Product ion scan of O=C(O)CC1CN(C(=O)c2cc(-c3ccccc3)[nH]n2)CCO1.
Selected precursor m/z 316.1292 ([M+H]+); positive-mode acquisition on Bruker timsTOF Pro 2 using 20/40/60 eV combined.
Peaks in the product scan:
over 30% at m/z 171.0560 [C10H7N2O+].
5 to 30% at m/z 116.0500	316.1297 [C16H18N3O4+]	256.1087 [C14H14N3O2+]	115.0548.
up to 5% at m/z 298.1190 [C16H16N3O3+]	89.0399	110.0605 [C6H8NO+]	189.0658	128.0711 [C6H10NO2+].
